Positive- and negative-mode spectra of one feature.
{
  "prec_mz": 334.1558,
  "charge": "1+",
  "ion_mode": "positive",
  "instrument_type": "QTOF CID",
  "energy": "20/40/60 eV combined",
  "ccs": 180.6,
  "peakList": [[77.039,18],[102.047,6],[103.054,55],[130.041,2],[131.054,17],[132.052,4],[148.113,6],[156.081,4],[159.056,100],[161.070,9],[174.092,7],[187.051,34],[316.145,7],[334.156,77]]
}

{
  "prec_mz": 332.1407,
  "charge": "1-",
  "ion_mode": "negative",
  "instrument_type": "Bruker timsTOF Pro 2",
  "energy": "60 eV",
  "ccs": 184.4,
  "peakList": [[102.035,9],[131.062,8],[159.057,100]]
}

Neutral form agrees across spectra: 333.1485 from 334.1558 as [M+H]+, 333.1480 from 332.1407 as [M-H]-.
Anyone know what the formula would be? C20H19N3O2
Which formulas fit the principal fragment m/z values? from the [M-H]- precursor, 159.057 C9H7N2O-, 131.062 C8H7N2-, 102.035 C7H4N-
Structure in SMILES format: O=C(Cc1n[nH]c(=O)c2ccccc12)Nc1cccc2c1CCCC2
